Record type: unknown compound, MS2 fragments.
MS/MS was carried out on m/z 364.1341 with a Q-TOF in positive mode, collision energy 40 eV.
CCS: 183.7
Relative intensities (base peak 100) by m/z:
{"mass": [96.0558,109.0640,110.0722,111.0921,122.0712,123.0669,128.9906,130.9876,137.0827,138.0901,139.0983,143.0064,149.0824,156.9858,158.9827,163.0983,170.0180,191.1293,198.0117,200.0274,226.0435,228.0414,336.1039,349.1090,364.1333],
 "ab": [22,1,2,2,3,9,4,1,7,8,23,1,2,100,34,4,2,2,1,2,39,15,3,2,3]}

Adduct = [M+H]+
Fragments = 226.0435 C11H10ClFNO+, 156.9858 C7H3ClFO+, 139.0983 C6H11N4+, 123.0669 C5H7N4+, 96.0558 C4H6N3+
Formula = C17H19ClFN5O
Smiles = CN(Cc1nccc(N)n1)C1CCN(C(=O)c2ccc(F)c(Cl)c2)C1
